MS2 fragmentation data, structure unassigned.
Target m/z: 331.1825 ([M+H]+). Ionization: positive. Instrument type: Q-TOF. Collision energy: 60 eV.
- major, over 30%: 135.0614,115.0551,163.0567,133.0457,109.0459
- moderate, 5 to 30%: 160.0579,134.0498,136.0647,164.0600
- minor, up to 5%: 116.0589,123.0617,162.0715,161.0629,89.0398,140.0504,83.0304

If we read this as [M+H]+, the neutral should be 331.1825 - 1.0073 = 330.1752 Da.
formula_candidates=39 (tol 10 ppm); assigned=C19H23FN2O2; error=+2.6 ppm; rdbe=9
My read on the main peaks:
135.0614 C9H8F+, loss of C10H16N2O2
133.0457 C9H6F+, loss of C10H18N2O2
123.0617 C8H8F+, loss of C11H16N2O2
109.0459 C7H6F+, loss of C12H18N2O2; fluorobenzyl
Pretty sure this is Cc1cc(C=Cc2nnc(C3CCOC3C(C)(C)C)o2)ccc1F - formula checks out as C19H23FN2O2.
